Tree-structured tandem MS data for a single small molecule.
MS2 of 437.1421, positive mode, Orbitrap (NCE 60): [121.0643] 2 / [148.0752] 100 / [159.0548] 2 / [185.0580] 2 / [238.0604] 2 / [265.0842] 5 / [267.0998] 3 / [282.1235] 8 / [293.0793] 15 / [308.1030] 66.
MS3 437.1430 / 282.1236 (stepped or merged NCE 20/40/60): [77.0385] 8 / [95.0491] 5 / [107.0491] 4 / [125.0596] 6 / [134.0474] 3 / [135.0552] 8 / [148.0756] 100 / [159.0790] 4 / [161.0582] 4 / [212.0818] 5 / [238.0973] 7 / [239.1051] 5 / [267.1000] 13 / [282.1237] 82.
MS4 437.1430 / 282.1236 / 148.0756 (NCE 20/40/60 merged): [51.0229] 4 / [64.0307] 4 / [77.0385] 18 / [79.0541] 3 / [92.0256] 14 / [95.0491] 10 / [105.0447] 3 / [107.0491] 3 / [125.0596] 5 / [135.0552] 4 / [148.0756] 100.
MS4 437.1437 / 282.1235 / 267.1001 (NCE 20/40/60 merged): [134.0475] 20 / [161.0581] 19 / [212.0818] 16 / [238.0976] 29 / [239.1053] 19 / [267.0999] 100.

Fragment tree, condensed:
C23H19F2N4O3+, minus C7H3F2NO gives C16H16N3O2+, minus CH3 gives C15H13N3O2+
- Ionization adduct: [M+H]+
- Which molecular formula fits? C23H18F2N4O3
- SMILES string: COc1ccc(-n2c(C)nc3ccc(NC(=O)Nc4cc(F)ccc4F)cc3c2=O)cc1
